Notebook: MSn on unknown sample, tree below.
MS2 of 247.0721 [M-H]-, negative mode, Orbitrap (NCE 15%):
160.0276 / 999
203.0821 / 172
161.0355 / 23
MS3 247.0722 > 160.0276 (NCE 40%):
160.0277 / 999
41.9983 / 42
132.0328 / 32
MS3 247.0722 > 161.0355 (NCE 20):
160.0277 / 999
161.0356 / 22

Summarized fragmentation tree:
C12H11N2O4- -(C4H7O2)-> C8H4N2O2-
C12H11N2O4- -(C4H6O2)-> C8H5N2O2-
- What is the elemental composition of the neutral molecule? C12H12N2O4
- Annotated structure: CC(C)C(C(=O)O)N1C(=O)c2ccncc2C1=O
